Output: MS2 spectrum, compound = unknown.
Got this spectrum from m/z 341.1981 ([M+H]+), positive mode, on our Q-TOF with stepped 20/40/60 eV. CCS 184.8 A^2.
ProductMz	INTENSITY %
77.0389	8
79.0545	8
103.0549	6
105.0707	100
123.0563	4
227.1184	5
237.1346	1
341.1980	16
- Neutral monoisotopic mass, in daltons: 340.1899
- Which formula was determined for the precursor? C19H25N4O2+
- Annotate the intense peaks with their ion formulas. 227.1184 C14H15N2O+, 123.0563 C6H7N2O+, 105.0707 C8H9+, 103.0549 C8H7+, 79.0545 C6H7+, 77.0389 C6H5+
- What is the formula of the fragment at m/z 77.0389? C6H5+
- Any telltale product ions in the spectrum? 77.0389 = phenyl
- Which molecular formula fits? C19H24N4O2
- Resolved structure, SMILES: C(c1ccc(C)cc1)n1nc(C)c(C(=O)N2CCNC(=O)CC2)c1C
